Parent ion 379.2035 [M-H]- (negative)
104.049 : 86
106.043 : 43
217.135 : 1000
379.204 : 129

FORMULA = C23H28N2O3
FRAGMENTS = 217.135 C13H17N2O-; 106.043 C7H6O-; 104.049 C7H6N-
RDBE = 11
SMILES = C1CN(C(=O)Cc2ccc(OCC)cc2)CCC1C(=O)NCc1ccccc1
INSTRUMENT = Bruker timsTOF Pro 2
COLLISION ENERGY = stepped 20/40/60 eV
CCS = 202.0
